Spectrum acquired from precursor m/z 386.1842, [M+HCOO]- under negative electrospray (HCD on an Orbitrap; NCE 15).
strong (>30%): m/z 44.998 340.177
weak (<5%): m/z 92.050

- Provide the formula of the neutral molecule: C18H23N5O2
- Looking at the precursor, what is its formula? C19H24N5O4-
- Which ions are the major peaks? 340.177 C18H22N5O2-, 92.050 C6H6N-
- Candidate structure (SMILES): CCCOc1nccnc1N1CCC(NC(=O)Cc2cccnc2)C1
- Name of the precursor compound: N-[1-(3-PROPOXYPYRAZIN-2-YL)PYRROLIDIN-3-YL]-2-(PYRIDIN-3-YL)ACETAMIDE
